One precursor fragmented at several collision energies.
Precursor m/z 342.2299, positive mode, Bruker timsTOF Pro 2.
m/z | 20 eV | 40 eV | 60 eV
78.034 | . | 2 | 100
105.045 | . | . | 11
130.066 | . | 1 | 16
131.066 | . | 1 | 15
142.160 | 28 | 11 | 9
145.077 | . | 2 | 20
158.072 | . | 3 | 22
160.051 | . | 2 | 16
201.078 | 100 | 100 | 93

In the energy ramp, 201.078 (C10H9N4O+) starts as the base peak and 78.034 (C5H4N+) ends as it.
- Precursor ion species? [M+H]+
- Can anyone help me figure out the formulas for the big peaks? 201.078 C10H9N4O+; 160.051 C8H6N3O+; 158.072 C9H8N3+; 142.160 C9H20N+; 78.034 C5H4N+
- State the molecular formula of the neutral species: C19H27N5O
- Library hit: 1-(2-cyclohexylethyl)-1-methyl-3-[3-methyl-1-(pyridin-2-yl)-1H-pyrazol-5-yl]urea
- Proposed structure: Cc1cc(NC(=O)N(C)CCC2CCCCC2)n(-c2ccccn2)n1
